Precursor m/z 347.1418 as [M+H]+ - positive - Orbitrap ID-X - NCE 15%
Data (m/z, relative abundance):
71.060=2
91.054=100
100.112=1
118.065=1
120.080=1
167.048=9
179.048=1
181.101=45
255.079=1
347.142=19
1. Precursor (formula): C18H23N2O3S+
2. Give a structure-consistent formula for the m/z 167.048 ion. C4H11N2O3S+
3. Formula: C18H22N2O3S
4. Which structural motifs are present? amide; sulfonamide; benzene ring
5. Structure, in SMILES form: CN(Cc1ccccc1)C(=O)CN(Cc1ccccc1)S(C)(=O)=O
6. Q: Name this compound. N-benzyl-2-[benzyl(methylsulfonyl)amino]-N-methylacetamide
